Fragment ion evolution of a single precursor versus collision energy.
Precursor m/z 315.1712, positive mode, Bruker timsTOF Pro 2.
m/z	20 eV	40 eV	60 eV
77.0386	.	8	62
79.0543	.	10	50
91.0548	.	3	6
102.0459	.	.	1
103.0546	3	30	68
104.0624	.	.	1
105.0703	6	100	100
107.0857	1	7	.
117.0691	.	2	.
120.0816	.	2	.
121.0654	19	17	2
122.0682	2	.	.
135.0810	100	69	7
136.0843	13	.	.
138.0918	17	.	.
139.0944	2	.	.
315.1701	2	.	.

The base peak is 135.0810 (C9H11O+) when the collision energy is low and 105.0703 (C8H9+) when it is high.
- How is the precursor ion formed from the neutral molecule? [M+H]+
- Peak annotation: 138.0918 C8H12NO+; 135.0810 C9H11O+; 121.0654 C8H9O+; 105.0703 C8H9+; 103.0546 C8H7+; 79.0543 C6H7+; 77.0386 C6H5+
- What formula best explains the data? C18H22N2O3
- Best-matching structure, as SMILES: COc1cc(C)ccc1CNC(=O)NC(CO)c1ccccc1
